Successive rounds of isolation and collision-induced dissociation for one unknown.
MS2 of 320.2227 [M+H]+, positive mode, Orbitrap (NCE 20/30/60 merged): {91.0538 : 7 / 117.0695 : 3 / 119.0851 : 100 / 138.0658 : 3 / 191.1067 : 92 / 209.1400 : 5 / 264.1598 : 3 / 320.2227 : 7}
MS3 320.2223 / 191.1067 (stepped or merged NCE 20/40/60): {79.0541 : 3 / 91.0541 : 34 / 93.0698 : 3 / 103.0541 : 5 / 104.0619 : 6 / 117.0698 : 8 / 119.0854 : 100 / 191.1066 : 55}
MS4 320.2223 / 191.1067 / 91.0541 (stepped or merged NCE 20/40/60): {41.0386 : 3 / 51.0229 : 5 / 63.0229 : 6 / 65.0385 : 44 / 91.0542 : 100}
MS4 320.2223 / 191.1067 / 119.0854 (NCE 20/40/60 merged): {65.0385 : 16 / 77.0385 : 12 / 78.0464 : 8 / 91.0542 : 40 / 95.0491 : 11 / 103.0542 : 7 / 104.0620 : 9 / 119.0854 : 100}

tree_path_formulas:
C19H30NO3+, minus C7H15NO gives C12H15O2+, minus C3H4O2 gives C9H11+
1. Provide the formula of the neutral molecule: C19H29NO3
2. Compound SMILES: Cc1cc(C2OCCO2)c(C)cc1CNC1CCOC(C)(C)C1
